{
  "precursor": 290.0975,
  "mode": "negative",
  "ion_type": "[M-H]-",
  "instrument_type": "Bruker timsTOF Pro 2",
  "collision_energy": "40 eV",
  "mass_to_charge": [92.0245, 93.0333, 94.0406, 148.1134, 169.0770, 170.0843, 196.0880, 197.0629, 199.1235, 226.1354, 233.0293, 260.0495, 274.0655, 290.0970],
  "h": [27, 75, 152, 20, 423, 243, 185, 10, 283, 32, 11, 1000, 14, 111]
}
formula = C14H17N3O2S
fragments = 260.0495 C12H10N3O2S-, 94.0406 C4H4N3-
groups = sulfonamide; benzene ring
smiles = CCC(C)c1ccc(S(=O)(=O)Nc2cnccn2)cc1
